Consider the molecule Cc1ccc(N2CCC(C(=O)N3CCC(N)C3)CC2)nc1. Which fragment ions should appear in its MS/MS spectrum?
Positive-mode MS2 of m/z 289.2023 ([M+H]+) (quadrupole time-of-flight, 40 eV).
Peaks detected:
(87.092, 2) = C4H11N2+, (92.050, 5) = C6H6N+, (109.076, 9) = C6H9N2+, (121.077, 100) = C7H9N2+
(135.092, 2) = C8H11N2+, (147.092, 24) = C9H11N2+, (159.093, 6) = C10H11N2+, (173.108, 20) = C11H13N2+
(175.088, 3) = C10H11N2O+, (175.124, 43) = C11H15N2+, (181.134, 3) = C10H17N2O+, (185.108, 16) = C12H13N2+
(203.119, 51) = C12H15N2O+
Ion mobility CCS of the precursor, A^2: 170.1
